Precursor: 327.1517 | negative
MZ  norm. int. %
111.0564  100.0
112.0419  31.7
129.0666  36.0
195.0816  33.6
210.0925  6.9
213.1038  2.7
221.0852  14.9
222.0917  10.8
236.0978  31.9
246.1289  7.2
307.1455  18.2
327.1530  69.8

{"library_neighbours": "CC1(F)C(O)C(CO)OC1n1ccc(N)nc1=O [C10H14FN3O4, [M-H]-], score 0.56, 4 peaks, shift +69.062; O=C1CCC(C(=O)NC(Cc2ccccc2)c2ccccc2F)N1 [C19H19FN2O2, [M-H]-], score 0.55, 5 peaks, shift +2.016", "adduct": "[M-H]-", "neutral_mass": "328.1587", "formula": "C19H21FN2O2", "precursor_ion": "C19H20FN2O2-", "fragments": "307.1455 C19H19N2O2-, 246.1289 C18H16N-, 236.0978 C12H13FN2O2-, 222.0917 C15H12NO-, 221.0852 C15H11NO-, 129.0666 C5H9N2O2-, 112.0419 C5H6NO2-, 111.0564 C5H7N2O-", "smiles": "CC(CC(N)=O)C(=O)NC(Cc1ccccc1)c1ccccc1F", "instrument": "Bruker timsTOF Pro 2", "collision_energy": "20 eV", "ccs": "178.5"}
